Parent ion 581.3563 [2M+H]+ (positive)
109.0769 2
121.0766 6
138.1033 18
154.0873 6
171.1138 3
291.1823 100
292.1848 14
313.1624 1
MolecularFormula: C15H22N4O2
What's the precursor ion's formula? C30H45N8O4+
Assign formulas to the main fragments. 291.1823 C15H23N4O2+; 154.0873 C8H12NO2+; 138.1033 C7H12N3+; 121.0766 C7H9N2+
Structural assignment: CCC1CC(C(=O)N2CCCc3n[nH]cc3C2)CC(=O)N1
MS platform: Bruker timsTOF Pro 2
Which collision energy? 40 eV
CCS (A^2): 238.1
